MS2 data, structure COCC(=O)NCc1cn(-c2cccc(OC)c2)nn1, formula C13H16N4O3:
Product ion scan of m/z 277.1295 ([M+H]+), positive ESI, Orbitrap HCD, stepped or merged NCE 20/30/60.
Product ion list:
90.0461:4 95.0488:8 103.0539:13 117.0570:69 130.0650:15 132.0806:6 145.0521:31 146.0598:4 148.0756:6 160.0756:100 178.0863:5 277.1298:16
